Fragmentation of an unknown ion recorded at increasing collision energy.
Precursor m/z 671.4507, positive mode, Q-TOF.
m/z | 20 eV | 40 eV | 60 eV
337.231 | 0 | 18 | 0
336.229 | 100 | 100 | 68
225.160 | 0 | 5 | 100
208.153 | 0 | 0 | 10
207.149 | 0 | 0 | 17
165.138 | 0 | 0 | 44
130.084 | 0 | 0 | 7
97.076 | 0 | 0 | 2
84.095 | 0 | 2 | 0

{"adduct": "[2M+H]+", "fragments": "336.229 C18H30N3O3+, 207.149 C12H19N2O+, 165.138 C10H17N2+", "formula": "C18H29N3O3", "smiles": "C(=O)(CCc1c(C)nn(CC(C)C)c1C)N1CCCCC1C(=O)O", "name": "1-{3-[3,5-dimethyl-1-(2-methylpropyl)-1H-pyrazol-4-yl]propanoyl}piperidine-2-carboxylic acid"}
